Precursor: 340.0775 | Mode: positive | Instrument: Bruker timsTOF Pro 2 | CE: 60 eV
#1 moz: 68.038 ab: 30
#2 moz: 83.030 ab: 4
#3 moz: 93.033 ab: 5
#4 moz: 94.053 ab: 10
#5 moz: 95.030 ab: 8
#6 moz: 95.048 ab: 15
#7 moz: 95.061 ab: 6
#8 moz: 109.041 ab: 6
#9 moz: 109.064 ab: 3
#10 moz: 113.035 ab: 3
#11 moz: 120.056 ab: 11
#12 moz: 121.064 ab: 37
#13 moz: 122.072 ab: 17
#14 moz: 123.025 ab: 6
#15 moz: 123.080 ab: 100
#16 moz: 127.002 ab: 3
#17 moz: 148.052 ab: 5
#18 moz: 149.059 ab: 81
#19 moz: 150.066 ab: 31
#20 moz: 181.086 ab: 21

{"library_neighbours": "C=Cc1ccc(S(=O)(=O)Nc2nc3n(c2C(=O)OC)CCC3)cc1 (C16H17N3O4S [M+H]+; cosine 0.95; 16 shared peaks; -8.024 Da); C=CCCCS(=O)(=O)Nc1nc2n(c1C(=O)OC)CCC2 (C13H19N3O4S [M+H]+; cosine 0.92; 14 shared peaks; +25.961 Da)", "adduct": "[M+H]+", "neutral_mass": "339.0689", "formula": "C14H14FN3O4S", "precursor_ion": "C14H15FN3O4S+", "groups": "ester, methoxy, sulfonamide, benzene ring, imidazole, aryl fluoride", "smiles": "COC(=O)c1c(NS(=O)(=O)c2cccc(F)c2)nc2n1CCC2"}
